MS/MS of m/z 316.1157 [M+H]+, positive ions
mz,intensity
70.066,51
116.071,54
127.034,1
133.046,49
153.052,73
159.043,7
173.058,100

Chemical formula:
C15H16F3NO3
Which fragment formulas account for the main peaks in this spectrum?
173.058 C9H8F3+; 116.071 C5H10NO2+; 70.066 C4H8N+
Which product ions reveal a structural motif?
70.066 = pyrrolinium (proline/pyrrolidine immonium)
Anyone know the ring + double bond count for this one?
7
Propose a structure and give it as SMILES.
O=C(O)C1CCCN1C(=O)CCc1ccc(C(F)(F)F)cc1
Instrument:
Bruker timsTOF Pro 2
Collision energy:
40 eV
CCS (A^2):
165.9
